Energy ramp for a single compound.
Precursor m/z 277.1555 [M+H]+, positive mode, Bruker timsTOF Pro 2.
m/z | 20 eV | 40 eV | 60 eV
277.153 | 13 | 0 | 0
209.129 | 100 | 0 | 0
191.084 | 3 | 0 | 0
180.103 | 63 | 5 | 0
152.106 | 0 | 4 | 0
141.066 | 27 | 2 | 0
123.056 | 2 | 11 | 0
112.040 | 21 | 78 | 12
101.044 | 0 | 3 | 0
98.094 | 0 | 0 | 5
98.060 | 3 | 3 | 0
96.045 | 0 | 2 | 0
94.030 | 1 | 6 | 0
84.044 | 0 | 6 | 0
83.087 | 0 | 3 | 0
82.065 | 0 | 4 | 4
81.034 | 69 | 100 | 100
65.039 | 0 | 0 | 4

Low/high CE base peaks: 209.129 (C11H17N2O2+) / 81.034 (C5H5O+).
Major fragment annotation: 209.129 C11H17N2O2+; 180.103 C10H14NO2+; 141.066 C6H9N2O2+; 123.056 C6H7N2O+; 112.040 C5H6NO2+; 81.034 C5H5O+
What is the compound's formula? C15H20N2O3
Enter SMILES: O=C(NC1CCCC1)C1CC(=O)N(Cc2ccco2)C1
